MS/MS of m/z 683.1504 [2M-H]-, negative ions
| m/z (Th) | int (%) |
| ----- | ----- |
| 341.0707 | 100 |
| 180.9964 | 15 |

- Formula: C16H14N4O3S
- Peak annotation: 180.9964 C8H5O3S-
- Deduced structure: CS(=O)(=O)c1ccccc1C(=O)Nc1cccc(-c2nnc[nH]2)c1
- MS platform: Bruker timsTOF Pro 2
- Energy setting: 20 eV
- CCS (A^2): 250.2
